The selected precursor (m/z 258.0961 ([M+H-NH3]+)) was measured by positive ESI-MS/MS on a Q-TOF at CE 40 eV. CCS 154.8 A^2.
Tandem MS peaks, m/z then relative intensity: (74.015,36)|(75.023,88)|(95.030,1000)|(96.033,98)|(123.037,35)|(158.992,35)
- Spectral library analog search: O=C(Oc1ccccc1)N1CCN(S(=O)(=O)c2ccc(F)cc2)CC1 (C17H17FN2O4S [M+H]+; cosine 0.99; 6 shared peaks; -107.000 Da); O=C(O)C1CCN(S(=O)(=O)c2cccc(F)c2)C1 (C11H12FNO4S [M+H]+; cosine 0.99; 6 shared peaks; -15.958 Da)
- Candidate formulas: C12H19FN2O2S (+0.9 ppm), C11H21ClF2O3 (+2.3 ppm), C11H18N2O6 (-4.1 ppm), C7H14F4N6O (-4.2 ppm), C9H21Cl2FN4 (+9.6 ppm); 26 CHNOPSFCl formulas within 10 ppm
- Formula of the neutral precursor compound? C12H19FN2O2S
- Which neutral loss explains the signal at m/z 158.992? C6H13N
- What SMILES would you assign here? CCC(N)(CC)CNS(=O)(=O)c1cccc(F)c1
